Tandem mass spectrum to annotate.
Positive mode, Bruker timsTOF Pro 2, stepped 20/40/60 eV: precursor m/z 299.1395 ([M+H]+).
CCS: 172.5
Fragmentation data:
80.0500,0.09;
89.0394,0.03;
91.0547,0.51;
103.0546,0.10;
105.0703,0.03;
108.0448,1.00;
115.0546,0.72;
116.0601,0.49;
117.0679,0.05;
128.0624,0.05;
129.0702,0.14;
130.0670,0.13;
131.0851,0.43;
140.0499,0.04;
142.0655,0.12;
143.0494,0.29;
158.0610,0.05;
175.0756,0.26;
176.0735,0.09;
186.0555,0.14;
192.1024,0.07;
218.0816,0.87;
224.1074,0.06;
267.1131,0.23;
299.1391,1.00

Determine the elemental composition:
C17H18N2O3
Which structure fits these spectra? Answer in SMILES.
COC(=O)c1cccc2c1CCN(C(=O)c1c[nH]cc1C)C2
